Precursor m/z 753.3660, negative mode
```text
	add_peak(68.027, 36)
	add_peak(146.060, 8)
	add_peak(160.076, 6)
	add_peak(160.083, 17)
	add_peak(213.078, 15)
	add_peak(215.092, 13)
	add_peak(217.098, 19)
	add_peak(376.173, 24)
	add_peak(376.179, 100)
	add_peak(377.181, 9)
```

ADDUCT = [2M-H]-
FORMULA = C21H23N5O2
GROUPS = amide, benzene ring
SMILES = Cc1cccc(NC(=O)CN(C)C(=O)c2ccc(Cn3cncn3)cc2)c1C
INSTRUMENT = Bruker timsTOF Pro 2
COLLISION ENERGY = 60 eV
CCS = 265.8
